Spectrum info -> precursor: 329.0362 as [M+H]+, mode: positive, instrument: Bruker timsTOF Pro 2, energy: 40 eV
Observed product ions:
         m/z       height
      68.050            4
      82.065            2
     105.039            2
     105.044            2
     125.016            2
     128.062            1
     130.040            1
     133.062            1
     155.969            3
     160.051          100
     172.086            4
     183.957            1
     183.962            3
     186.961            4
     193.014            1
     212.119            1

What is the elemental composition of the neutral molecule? C13H13ClN2O4S
Can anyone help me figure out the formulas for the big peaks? 186.961 C7H4ClO2S+; 183.962 C7H3ClNOS+; 155.969 C6H3ClNS+; 68.050 C4H6N+
Fingerprint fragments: 125.016 = chlorobenzyl
Structure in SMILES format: CC1(C)CN(S(=O)(=O)c2ccc(Cl)cc2C#N)C1C(=O)O
